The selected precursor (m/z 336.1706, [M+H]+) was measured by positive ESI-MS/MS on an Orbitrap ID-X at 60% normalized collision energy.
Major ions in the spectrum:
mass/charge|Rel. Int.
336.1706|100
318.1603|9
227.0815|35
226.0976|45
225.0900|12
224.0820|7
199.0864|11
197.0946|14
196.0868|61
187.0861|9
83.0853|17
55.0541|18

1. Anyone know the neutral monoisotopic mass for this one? 335.1634
2. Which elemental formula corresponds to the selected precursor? C20H22N3O2+
3. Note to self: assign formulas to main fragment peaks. 226.0976 C13H12N3O+, 197.0946 C12H11N3+, 196.0868 C12H10N3+, 83.0853 C6H11+, 55.0541 C4H7+
4. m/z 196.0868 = C12H10N3+
5. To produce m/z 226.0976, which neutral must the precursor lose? C7H10O
6. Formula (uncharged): C20H21N3O2
7. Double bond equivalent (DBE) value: 12
8. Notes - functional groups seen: amide, benzene ring, pyridine
9. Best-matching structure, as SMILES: Cc1c(NC(=O)C2CCCCC2)cccc1-c1nc2ncccc2o1
